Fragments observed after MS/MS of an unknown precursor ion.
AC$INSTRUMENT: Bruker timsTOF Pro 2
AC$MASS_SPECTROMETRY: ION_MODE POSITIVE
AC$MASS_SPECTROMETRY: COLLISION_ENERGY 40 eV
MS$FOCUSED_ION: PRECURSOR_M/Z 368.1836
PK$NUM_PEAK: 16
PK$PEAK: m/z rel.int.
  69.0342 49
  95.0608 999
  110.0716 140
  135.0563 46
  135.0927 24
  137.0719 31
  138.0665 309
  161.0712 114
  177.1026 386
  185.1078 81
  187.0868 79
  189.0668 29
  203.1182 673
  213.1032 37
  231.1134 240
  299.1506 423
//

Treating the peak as [M+H]+ leaves a neutral of 368.1836 - 1.0073 = 367.1763 Da.
55 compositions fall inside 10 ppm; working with C18H21N7O2 (+1.8 ppm; RDBE 12).
Assigned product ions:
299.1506 C16H19N4O2+, loss of C2H3N3
231.1134 C13H15N2O2+, loss of C5H7N5
203.1182 C12H15N2O+, loss of C6H7N5O
185.1078 C12H13N2+, loss of C6H9N5O2
177.1026 C10H13N2O+, loss of C8H9N5O
161.0712 C9H9N2O+, loss of C9H13N5O
138.0665 C6H8N3O+, loss of C12H14N4O
110.0716 C5H8N3+, loss of C13H14N4O2
95.0608 C5H7N2+, loss of C13H15N5O2
Assigned: N-{3-[2-(1H-pyrazol-1-yl)propanamido]phenyl}-4-(1H-1,2,4-triazol-1-yl)butanamide / C18H21N7O2 / CC(C(=O)Nc1cccc(NC(=O)CCCn2cncn2)c1)n1cccn1
